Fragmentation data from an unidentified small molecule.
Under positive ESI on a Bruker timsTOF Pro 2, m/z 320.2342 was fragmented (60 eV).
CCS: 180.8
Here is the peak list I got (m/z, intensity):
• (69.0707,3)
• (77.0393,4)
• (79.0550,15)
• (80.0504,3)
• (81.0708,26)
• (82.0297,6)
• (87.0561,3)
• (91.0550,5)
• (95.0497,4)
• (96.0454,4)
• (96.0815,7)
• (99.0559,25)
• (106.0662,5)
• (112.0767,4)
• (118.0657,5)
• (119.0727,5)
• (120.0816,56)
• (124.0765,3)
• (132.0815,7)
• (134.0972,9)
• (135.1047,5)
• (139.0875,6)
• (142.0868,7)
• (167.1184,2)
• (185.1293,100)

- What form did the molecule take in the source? [M+H]+
- Any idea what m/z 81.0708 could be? C6H9+
- What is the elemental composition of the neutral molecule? C18H29N3O2
- Rings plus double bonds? 6
- Predicted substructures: alcohol; aniline nitrogen; urea; benzene ring; pyrrolidine
- Structural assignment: CCN(CCNC(=O)N1CC(C)C(CO)C1)c1ccccc1C
